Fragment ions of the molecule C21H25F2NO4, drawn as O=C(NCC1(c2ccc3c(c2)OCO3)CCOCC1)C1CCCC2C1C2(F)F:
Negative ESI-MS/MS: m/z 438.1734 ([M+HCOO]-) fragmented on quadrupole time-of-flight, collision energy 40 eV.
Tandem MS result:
large: 392.1680 [C21H24F2NO4-] / 175.0765 [C11H11O2-]. medium: 205.0884 / 145.0663 [C10H9O-]. small: 134.0594 [C8H8NO-] / 328.1138 / 267.1124.
